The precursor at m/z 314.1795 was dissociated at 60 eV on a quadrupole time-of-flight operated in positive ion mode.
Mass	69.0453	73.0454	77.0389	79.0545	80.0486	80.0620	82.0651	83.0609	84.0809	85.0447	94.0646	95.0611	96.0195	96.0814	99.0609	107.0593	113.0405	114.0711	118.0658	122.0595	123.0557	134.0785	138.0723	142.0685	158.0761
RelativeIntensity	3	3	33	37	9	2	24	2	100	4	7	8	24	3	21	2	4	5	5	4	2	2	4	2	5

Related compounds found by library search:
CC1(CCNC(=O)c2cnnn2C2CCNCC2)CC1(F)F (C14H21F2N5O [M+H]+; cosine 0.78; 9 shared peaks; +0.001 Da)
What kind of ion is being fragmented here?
[M+H]+
Candidate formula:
C14H21F2N5O
Functional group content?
amide; secondary amine; piperidine
Q: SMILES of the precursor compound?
CC1CC(F)(F)CCN1C(=O)c1cnnn1C1CCNCC1
What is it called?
4,4-difluoro-2-methyl-1-[1-(piperidin-4-yl)-1H-1,2,3-triazole-5-carbonyl]piperidine
